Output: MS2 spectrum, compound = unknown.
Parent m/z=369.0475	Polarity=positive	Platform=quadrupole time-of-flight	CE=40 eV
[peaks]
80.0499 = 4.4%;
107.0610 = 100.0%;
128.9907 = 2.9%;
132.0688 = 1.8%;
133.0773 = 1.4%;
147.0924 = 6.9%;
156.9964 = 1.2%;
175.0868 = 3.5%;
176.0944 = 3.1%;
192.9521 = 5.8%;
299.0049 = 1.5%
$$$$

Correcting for [M+H]+, the parent compound comes out at 369.0475 - 1.0073 = 368.0402 Da.
182 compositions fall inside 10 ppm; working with C16H14ClFN2O3S (+1.2 ppm; RDBE 10).
Peak-by-peak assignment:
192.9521 C6H3ClFO2S+, loss of C10H12N2O
176.0944 C10H12N2O+, loss of C6H3ClFO2S
175.0868 C10H11N2O+, loss of C6H4ClFO2S
Give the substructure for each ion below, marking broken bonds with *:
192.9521 *S(=O)(=O)c1ccc(F)c(Cl)c1
176.0944 *Nc1ccc(NC(=O)C2CC2)cc1
175.0868 *Nc1ccc(NC(=O)C2CC2)cc1
Assigned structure O=C(Nc1ccc(NS(=O)(=O)c2ccc(F)c(Cl)c2)cc1)C1CC1; molecular formula C16H14ClFN2O3S.
